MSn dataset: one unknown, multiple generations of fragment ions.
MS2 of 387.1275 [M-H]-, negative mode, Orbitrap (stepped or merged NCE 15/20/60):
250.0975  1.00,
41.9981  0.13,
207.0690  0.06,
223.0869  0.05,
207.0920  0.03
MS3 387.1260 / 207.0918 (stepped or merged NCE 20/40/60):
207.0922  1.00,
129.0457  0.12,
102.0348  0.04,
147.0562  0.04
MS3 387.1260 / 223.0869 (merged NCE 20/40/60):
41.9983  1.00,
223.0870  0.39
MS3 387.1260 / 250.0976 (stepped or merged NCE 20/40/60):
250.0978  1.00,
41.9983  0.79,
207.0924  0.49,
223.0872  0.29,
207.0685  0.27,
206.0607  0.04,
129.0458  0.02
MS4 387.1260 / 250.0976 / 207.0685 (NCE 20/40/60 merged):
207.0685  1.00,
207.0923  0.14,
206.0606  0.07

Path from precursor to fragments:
C22H16FN4O2-, minus C8H5FN2O2 gives C14H11N2-
C22H16FN4O2-, minus C8H5FN2O gives C14H11N2O-
C22H16FN4O2-, minus C7H4FNO gives C15H12N3O-, minus CH3N2 gives C14H9NO-
FORMULA: C22H17FN4O2
SMILES: O=C(Nc1ccccc1F)NC1N=C(c2ccccc2)c2ccccc2NC1=O
